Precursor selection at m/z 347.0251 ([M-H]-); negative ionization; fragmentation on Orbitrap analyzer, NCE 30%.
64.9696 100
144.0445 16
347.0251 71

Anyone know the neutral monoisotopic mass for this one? 348.0335
Possible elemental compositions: C12H17ClF3O2PS (-1.1 ppm), C16H10ClFN2O4 (+3.1 ppm), C16H13ClN2O3S (-3.3 ppm), C15H10F5O2P (-4.3 ppm); 65 CHNOPSFCl formulas within 5 ppm
Deduce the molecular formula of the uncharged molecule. C16H13ClN2O3S
Which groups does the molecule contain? sulfonamide, benzene ring, pyridine, furan, aryl chloride
Structure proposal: O=S(=O)(NCc1cncc(-c2ccco2)c1)c1ccccc1Cl
